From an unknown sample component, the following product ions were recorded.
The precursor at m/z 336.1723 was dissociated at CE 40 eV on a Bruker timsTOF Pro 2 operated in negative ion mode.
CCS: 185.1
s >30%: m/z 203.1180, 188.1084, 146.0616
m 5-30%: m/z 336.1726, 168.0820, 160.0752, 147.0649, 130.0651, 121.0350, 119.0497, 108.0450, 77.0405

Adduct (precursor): [M-H]-. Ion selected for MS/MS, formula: C20H22N3O2-. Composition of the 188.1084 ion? C12H14NO-. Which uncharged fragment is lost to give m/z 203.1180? C8H7NO. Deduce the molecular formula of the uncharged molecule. C20H23N3O2. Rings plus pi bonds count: 11. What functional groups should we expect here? amide; benzene ring; pyridine; piperidine. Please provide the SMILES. CC(NC(=O)C1CCCN(C(=O)c2ccccc2)C1)c1cccnc1. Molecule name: 1-benzoyl-N-[1-(pyridin-3-yl)ethyl]piperidine-3-carboxamide.
